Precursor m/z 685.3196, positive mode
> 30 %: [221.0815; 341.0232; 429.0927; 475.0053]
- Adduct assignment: [2M+Na]+
- Formula: C16H21N5O3
- How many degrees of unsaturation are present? 9
- What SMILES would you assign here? C1CN(C(=O)c2cnn(C)c2-n2cccc2)CC1OC(=O)N(C)C
- Instrument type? Bruker timsTOF Pro 2
- Energy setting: 40/60 eV combined
- CCS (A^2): 237.0
